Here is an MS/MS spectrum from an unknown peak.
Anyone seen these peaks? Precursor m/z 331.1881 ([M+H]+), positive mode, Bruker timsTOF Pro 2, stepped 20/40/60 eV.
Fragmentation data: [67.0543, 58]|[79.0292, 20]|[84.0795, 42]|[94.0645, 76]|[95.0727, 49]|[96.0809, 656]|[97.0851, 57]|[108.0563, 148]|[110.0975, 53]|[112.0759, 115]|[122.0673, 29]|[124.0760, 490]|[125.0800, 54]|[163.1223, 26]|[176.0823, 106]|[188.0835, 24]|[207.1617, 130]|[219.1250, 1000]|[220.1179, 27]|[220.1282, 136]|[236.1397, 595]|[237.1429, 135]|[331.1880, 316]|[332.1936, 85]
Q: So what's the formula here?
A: C16H22N6O2
Q: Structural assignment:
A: CC(C)c1nc(CN2CCC(C(=O)Nc3ncccn3)CC2)no1
